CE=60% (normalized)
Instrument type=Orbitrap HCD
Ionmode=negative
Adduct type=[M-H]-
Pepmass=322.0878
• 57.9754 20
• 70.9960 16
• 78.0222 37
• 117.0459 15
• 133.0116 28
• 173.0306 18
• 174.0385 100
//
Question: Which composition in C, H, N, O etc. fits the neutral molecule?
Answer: C15H13N7S
Question: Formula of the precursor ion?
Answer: C15H12N7S-
Question: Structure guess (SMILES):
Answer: c1ccc(-c2csc(CCNc3ccc4nnnn4n3)n2)cc1
Question: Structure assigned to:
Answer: N-[2-(4-phenyl-1,3-thiazol-2-yl)ethyl]tetraazolo[1,5-b]pyridazin-6-amine
